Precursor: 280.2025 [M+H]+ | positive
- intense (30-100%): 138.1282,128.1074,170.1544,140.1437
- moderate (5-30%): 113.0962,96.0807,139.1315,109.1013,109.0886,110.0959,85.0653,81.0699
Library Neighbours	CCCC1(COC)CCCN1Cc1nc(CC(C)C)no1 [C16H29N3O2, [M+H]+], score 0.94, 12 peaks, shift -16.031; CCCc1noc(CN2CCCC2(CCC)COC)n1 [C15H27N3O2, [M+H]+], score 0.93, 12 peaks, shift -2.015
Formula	C15H25N3O2
Rdbe	5
Groups	methoxy, tertiary amine, pyrrolidine
Smiles	CCCC1(COC)CCCN1Cc1nc(C2CC2)no1
Instrument	Bruker timsTOF Pro 2
Collision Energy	40 eV
Ccs	168.2
